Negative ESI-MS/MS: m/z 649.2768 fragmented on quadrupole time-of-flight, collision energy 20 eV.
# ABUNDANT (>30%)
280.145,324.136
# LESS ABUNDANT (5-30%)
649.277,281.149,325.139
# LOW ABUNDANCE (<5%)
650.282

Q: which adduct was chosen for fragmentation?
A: [2M-H]-
Q: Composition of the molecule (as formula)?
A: C18H19N3O3
Q: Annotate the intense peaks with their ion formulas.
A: 324.136 C18H18N3O3-, 280.145 C17H18N3O-
Q: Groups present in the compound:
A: carboxylic acid; amide; benzene ring; pyrimidine
Q: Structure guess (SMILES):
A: C1Cc2ncncc2CC1C(=O)Nc1cccc(C(C)C(=O)O)c1
